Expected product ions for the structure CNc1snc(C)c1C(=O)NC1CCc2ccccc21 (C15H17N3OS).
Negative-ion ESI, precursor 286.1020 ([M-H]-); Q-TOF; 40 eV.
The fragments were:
**INTENSE (>30%)** 112.0100 [C4H4N2S-]; 127.0337 [C5H7N2S-]
**MODERATE (5-30%)** 70.9837; 98.0052; 170.0393 [C6H8N3OS-]
CCS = 170.8
